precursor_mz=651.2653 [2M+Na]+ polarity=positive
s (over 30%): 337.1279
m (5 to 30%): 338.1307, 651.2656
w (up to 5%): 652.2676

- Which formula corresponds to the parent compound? C16H18N4O3
- MS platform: Bruker timsTOF Pro 2
- Which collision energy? 20 eV
- CCS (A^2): 255.8
